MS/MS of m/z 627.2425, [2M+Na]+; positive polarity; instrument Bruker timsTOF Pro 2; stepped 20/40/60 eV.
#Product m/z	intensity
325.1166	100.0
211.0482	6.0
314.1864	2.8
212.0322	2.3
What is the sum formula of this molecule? C16H18N2O4. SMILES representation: CCC(C)(CC(=O)O)NC(=O)c1coc(-c2ccccc2)n1.
